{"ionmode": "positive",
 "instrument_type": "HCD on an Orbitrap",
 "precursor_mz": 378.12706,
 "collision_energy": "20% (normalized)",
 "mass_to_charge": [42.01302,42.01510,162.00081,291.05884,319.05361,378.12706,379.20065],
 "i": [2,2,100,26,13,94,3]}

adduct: [M+H]+
formula: C21H19N3O2S
precursor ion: C21H20N3O2S+
smiles: CC(C)NC(=O)Cn1cc(C(=O)c2cc3cccnc3s2)c2ccccc21
